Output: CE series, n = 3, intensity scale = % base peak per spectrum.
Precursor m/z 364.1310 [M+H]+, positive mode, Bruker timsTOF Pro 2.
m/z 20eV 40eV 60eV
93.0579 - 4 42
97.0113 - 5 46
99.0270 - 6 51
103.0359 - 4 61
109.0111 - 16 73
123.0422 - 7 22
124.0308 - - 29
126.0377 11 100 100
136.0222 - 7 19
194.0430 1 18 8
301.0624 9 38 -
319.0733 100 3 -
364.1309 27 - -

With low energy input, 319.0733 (C13H14F3N2O2S+) is the prominent product ion; with high energy input, 126.0377 (C6H8NS+) is.
{"fragments": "319.0733 C13H14F3N2O2S+; 301.0624 C13H12F3N2OS+; 126.0377 C6H8NS+; 123.0422 C5H6F3+; 109.0111 C6H5S+; 103.0359 C5H5F2+", "formula": "C15H20F3N3O2S", "smiles": "CN(C)C(CNC(=O)C1CCC(C(F)(F)F)NC1=O)c1ccsc1", "name": "N-[2-(dimethylamino)-2-(thiophen-3-yl)ethyl]-2-oxo-6-(trifluoromethyl)piperidine-3-carboxamide"}
